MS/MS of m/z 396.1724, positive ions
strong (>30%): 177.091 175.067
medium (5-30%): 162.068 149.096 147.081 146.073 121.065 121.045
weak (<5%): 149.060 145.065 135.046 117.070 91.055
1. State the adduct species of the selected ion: [M+H]+
2. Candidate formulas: C22H22FN3O3 (+1.5 ppm), C12H23F2N9O2S (-3.1 ppm), C14H27ClFN7OS (-4.8 ppm), C20H30NO3PS (-8.3 ppm); 103 CHNOPSFCl formulas within 10 ppm
3. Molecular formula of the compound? C22H22FN3O3
4. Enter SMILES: COc1ccc(OC)c(C2CC2C(=O)NCc2nc(-c3ccc(F)cc3)c[nH]2)c1
5. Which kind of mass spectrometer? Bruker timsTOF Pro 2
6. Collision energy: 40 eV
7. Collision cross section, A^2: 204.1
